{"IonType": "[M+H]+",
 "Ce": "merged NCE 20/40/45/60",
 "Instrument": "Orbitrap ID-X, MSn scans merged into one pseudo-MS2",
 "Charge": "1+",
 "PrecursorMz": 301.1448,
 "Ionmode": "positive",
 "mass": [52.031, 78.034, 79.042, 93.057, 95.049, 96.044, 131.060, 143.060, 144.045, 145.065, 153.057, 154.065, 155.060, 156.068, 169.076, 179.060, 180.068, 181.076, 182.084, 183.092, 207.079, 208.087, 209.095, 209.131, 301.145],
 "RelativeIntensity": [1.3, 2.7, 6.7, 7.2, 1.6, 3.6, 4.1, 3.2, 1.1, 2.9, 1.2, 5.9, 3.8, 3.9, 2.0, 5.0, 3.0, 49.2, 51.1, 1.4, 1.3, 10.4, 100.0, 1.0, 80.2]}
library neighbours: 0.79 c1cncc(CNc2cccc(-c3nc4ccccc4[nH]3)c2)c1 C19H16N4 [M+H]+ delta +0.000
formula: C19H16N4
precursor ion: C19H17N4+
fragments: 209.095 C13H11N3+; 182.084 C12H10N2+; 181.076 C12H9N2+
groups: aniline nitrogen; benzene ring; pyridine; imidazole
smiles: c1cncc(CNc2ccc(-c3cn4ccccc4n3)cc2)c1
